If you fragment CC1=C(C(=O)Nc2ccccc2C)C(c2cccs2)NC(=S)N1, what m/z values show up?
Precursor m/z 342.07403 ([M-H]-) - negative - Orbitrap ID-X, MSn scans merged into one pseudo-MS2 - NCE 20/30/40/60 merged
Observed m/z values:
41.01432 4
50.00344 16
57.97525 64 CNS-
82.99597 21 C4H3S-
91.03006 8
100.01926 7 C7H2N-
109.01139 7
112.00993 4 C4H4N2S-
125.01770 6 C5H5N2S-
134.00670 100
143.06132 7 C9H7N2-
150.03785 6 C8H8NS-
160.00977 7
175.03284 67 C9H7N2S-
209.02075 23 C9H9N2S2-
242.06391 6
258.06993 17 C13H12N3OS-
283.09030 6 C16H15N2OS-
308.08537 20
342.07299 11 C17H16N3OS2-
